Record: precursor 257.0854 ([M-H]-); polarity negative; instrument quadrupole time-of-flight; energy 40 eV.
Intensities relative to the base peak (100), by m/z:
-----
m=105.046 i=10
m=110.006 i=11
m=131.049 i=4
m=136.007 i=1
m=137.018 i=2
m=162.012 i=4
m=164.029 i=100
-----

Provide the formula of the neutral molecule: C13H14N4S. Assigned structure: Cc1cc2c(NCCc3ccc[nH]3)ncnc2s1.
